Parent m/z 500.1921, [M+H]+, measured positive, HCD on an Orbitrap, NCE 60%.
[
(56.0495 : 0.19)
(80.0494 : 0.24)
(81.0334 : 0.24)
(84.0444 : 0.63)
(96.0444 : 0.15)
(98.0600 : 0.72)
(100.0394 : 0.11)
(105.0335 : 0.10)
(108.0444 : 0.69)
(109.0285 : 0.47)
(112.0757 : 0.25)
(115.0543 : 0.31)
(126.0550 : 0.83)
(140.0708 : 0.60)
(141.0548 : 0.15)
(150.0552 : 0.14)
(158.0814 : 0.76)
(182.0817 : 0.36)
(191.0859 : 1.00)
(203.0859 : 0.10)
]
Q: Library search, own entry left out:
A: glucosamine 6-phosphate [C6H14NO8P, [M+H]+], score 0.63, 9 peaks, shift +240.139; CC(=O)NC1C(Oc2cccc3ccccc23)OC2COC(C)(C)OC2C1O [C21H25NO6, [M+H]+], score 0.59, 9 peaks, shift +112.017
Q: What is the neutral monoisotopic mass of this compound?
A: 499.1842
Q: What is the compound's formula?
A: C26H29NO9
Q: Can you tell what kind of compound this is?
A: Carbohydrates and carbohydrate conjugates
Q: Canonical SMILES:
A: COCC1OC(OC2OC(=O)C(C(O)c3ccccc3)=C2c2ccccc2)C(NC(C)=O)C(O)C1O
